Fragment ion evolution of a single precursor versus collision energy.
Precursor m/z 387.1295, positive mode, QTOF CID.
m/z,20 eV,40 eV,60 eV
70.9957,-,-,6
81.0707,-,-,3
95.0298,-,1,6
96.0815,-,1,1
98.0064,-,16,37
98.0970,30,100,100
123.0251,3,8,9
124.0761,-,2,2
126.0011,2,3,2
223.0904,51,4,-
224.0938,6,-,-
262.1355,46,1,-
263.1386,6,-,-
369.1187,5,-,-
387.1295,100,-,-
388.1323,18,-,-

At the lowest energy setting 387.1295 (C19H20FN4O2S+) is the base peak; at the highest, 98.0970 (C6H12N+) is.
1. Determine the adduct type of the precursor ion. [M+H]+
2. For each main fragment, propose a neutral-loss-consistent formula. 262.1355 C14H17FN3O+; 223.0904 C11H15N2OS+; 98.0970 C6H12N+; 98.0064 C4H4NS+
3. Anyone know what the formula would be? C19H19FN4O2S
4. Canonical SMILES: O=C(Cc1cscn1)N1CCCCCC1c1noc(-c2ccc(F)cc2)n1
